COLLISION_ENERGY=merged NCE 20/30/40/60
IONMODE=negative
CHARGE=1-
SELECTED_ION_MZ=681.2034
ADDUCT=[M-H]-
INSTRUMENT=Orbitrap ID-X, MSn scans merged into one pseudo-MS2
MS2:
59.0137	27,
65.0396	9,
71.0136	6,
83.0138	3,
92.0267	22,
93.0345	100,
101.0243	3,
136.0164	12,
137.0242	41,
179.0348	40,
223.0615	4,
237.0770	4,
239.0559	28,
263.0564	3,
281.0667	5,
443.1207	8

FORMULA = C31H38O17
NAME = Tenuifoliside A
SMILES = C1(OC(=O)C=Cc2cc(OC)c(OC)c(OC)c2)C(O)C(CO)OC1(CO)OC1OC(COC(=O)c2ccc(O)cc2)C(O)C(O)C1O
REPORTED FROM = Polygala tenuifolia, Polygala sibirica
